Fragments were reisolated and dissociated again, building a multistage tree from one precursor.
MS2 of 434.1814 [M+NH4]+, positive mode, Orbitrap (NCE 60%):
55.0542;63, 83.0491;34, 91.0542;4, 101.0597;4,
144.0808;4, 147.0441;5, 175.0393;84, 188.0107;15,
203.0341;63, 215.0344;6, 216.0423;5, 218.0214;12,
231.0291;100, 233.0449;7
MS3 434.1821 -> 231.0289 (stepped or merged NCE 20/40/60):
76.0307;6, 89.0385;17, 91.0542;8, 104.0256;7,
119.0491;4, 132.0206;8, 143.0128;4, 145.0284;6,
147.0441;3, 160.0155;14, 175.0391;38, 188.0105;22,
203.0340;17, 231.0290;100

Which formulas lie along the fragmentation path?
C22H28NO8+ -(C10H21NO3)-> C12H7O5+
Formula: C22H24O8
Class: Coumarins and derivatives / Furanocoumarins
Smiles: CC=C(C)C(=O)OC(COc1c2occc2c(OC)c2ccc(=O)oc12)C(C)(C)O
Name: [3-Hydroxy-1-(4-methoxy-7-oxofuro[3,2-g]chromen-9-yl)oxy-3-methylbutan-2-yl] (E)-2-methylbut-2-enoate
